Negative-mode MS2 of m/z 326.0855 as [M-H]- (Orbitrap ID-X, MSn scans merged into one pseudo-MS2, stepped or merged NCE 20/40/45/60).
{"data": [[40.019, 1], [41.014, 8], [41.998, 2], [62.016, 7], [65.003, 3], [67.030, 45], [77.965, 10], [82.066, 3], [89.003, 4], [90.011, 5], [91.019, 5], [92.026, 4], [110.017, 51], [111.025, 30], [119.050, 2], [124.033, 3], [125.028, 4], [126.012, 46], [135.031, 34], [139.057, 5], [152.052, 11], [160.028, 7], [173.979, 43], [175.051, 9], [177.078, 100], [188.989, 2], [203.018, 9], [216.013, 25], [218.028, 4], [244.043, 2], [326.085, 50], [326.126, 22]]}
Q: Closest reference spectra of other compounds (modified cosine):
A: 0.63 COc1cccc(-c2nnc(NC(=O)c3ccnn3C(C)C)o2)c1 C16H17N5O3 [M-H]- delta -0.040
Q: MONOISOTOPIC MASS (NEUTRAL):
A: 327.0941
Q: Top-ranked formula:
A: C15H18FNO4S
Q: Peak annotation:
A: 92.026 C6H4O-, 82.066 C5H8N-, 77.965 NO2S-, 65.003 C4HO-, 62.016 C5H2-
Q: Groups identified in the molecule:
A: sulfonamide, benzene ring, furan, aryl fluoride
Q: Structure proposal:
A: CCOc1ccc(S(=O)(=O)NC(C)Cc2ccoc2)cc1F
